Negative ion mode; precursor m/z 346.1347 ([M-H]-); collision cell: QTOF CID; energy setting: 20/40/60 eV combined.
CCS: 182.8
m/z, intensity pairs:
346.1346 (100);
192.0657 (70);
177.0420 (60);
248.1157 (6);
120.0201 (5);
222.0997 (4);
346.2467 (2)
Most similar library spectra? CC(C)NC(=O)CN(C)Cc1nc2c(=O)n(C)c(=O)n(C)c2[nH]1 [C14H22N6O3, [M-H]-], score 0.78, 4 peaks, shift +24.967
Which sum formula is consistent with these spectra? C16H21N5O2S
Formula, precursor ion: C16H20N5O2S-
Write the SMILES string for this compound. CC(Cc1ccsc1)N(C)Cc1nc2c(=O)n(C)c(=O)n(C)c2[nH]1
Identify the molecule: 1,3-dimethyl-8-({methyl[1-(thiophen-3-yl)propan-2-yl]amino}methyl)-2,3,6,9-tetrahydro-1H-purine-2,6-dione
